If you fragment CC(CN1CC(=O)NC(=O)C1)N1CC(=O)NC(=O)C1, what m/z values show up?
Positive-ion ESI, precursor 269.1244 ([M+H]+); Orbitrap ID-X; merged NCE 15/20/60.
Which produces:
>30%: 70.0649, 155.0816. 5-30%: 42.0338, 44.0494, 99.0915, 127.0865. <5%: 58.0650, 269.1252.
